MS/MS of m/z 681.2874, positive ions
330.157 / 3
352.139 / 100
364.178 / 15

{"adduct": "[2M+Na]+", "formula": "C16H19N5O3", "fragments": "352.139 C16H19N5NaO3+", "instrument": "Bruker timsTOF Pro 2", "collision_energy": "20 eV", "ccs": "260.1"}
